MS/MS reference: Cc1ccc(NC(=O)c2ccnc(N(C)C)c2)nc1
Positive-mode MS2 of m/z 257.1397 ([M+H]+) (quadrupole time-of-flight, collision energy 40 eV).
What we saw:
mz = np.array([80.0498, 92.0501, 94.0657, 108.0688, 121.0767, 123.0924, 135.0559, 229.1455])
intensity = np.array([31, 79, 100, 38, 60, 46, 32, 60])
ion = ["C5H6N+", "C6H6N+", "C6H8N+", "C6H8N2+", "C7H9N2+", "C7H11N2+", "C7H7N2O+", "C13H17N4+"]
Ion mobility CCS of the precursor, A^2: 161.4
